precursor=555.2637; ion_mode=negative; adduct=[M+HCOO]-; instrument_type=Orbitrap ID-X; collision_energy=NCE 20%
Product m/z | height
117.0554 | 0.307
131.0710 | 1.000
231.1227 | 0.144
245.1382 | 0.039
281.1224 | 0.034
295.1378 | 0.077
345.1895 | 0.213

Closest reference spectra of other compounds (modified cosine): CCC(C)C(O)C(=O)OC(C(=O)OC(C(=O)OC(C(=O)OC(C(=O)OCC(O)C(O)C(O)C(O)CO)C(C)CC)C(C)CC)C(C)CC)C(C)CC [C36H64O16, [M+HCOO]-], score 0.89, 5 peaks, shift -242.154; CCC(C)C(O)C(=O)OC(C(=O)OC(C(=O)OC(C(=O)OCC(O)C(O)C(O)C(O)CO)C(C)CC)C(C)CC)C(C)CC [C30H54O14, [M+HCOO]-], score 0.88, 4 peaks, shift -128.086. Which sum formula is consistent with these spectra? C23H42O12. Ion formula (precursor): C24H43O14-. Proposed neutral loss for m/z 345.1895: C7H14O7. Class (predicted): Organic acids and derivatives > Peptidomimetics > Depsipeptides. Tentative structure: OC(COC(=O)C(OC(=O)C(OC(=O)C(O)C(C)CC)C(C)C)C(C)CC)C(O)C(O)C(O)CO.
